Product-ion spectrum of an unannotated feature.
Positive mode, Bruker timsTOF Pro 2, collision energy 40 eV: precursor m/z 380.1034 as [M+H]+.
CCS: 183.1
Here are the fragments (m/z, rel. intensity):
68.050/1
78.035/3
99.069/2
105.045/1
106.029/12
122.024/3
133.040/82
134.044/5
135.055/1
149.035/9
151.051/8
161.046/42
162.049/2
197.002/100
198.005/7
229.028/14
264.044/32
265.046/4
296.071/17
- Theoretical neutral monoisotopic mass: 379.0950
- Assign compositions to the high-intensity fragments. 296.071 C12H14N3O4S+; 264.044 C11H10N3O3S+; 229.028 C8H9N2O4S+; 197.002 C7H5N2O3S+; 133.040 C7H5N2O+
- Assignment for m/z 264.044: C11H10N3O3S+
- Determine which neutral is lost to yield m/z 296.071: C3H4N2O
- Top-ranked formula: C15H17N5O5S
- How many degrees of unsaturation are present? 10
- Detected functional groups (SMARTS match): methoxy, sulfonamide, pyridine, pyrrolidine
- SMILES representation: COC1CC(c2nc(C)no2)N(S(=O)(=O)c2cnc3onc(C)c3c2)C1
